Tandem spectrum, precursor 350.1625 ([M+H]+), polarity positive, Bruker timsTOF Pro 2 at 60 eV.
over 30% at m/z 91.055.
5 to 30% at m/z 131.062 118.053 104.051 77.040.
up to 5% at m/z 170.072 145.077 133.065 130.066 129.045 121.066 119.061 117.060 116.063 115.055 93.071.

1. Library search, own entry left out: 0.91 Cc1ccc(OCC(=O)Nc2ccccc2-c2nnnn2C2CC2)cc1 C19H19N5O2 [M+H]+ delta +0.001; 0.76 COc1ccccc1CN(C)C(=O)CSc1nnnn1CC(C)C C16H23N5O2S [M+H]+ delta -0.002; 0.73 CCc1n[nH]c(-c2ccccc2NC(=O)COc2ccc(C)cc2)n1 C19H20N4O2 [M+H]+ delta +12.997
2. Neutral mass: 349.1539
3. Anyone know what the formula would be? C19H19N5O2
4. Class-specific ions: 77.040 = phenyl
5. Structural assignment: Cc1ccccc1OCC(=O)Nc1ccccc1-c1nnnn1C1CC1
